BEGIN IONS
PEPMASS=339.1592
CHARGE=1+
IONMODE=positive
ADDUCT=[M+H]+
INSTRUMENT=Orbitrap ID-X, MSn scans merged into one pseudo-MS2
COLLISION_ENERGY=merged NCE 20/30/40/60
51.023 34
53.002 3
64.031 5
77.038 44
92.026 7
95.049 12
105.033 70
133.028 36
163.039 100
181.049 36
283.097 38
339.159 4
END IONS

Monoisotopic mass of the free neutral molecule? 338.1518. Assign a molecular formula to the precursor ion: C21H23O4+. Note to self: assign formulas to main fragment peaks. 283.097 C17H15O4+; 163.039 C9H7O3+; 133.028 C8H5O2+; 105.033 C7H5O+; 77.038 C6H5+. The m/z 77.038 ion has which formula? C6H5+. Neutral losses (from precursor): C4H8 (butene) to 283.097. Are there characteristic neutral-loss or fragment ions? 105.033 = benzoyl; 77.038 = phenyl. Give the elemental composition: C21H22O4. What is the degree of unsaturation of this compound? 11. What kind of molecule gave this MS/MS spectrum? Linear 1,3-diarylpropanoids. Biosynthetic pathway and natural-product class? Shikimates and Phenylpropanoids / Flavonoids / Chalcones. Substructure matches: ketone, phenol, methoxy, benzene ring, prenyl. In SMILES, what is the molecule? COc1ccc(C(=O)C=Cc2ccc(O)cc2)c(O)c1CC=C(C)C. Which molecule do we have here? 4-Hydroxyderricin.
